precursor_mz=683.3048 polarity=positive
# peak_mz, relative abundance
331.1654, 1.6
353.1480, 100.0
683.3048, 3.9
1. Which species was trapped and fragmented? [2M+Na]+
2. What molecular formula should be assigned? C18H22N2O4
3. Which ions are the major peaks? 353.1480 C18H22N2NaO4+
4. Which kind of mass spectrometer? Bruker timsTOF Pro 2
5. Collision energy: 20 eV
6. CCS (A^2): 255.4
